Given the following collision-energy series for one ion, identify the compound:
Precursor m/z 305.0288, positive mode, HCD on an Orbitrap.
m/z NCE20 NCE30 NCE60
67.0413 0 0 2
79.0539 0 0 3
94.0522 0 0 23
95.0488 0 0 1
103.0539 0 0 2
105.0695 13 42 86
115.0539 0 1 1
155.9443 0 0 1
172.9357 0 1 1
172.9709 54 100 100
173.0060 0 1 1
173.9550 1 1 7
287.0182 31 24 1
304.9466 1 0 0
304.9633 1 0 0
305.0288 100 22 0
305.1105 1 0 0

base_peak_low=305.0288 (C14H14BrN2O+); base_peak_high=172.9709 (C5H6BrN2+)
Question: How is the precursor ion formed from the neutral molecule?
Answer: [M+H]+
Question: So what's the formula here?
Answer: C14H13BrN2O
Question: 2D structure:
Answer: Cc1ccccc1CC(=O)Nc1ccc(Br)cn1
